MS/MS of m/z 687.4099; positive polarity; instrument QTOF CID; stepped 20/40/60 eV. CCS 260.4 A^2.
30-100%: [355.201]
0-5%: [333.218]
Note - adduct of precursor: [2M+Na]+. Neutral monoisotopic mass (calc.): 332.2100. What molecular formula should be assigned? C19H28N2O3.
